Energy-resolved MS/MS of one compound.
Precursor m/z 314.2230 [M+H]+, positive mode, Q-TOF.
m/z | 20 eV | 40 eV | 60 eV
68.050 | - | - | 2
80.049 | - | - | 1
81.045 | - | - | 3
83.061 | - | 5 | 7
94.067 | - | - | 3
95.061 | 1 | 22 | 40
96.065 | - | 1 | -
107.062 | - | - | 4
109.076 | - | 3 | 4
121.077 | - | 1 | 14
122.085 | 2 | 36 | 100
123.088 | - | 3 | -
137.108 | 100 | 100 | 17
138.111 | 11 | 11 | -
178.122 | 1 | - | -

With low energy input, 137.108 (C8H13N2+) is the prominent product ion; with high energy input, 122.085 (C7H10N2+) is.
- Propose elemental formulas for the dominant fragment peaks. 137.108 C8H13N2+; 122.085 C7H10N2+; 121.077 C7H9N2+; 95.061 C5H7N2+
- Composition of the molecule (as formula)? C19H27N3O
- Output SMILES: C1(CNCc2c[nH]nc2C(C)(C)C)CCOC1c1ccccc1
